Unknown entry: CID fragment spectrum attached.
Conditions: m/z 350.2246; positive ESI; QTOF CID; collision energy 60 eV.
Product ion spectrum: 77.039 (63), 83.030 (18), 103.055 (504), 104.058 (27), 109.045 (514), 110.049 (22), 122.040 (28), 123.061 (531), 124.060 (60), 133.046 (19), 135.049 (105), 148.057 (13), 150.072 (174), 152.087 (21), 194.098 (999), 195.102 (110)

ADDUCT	[M+H]+
NEUTRAL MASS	349.2166
PRECURSOR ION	C19H29FN3O2+
FRAGMENTS	194.098 C11H13FNO+; 150.072 C9H9FN+; 135.049 C8H6FN+; 109.045 C7H6F+
DIAGNOSTIC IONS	109.045 = fluorobenzyl
FORMULA	C19H28FN3O2
GROUPS	amide, primary amine, tertiary amine, benzene ring, piperidine, morpholine, aryl fluoride
NAME	1-[3-(1-aminoethyl)piperidin-1-yl]-2-(2-fluorophenyl)-2-(morpholin-4-yl)ethan-1-one
SMILES	CC(N)C1CCCN(C(=O)C(c2ccccc2F)N2CCOCC2)C1
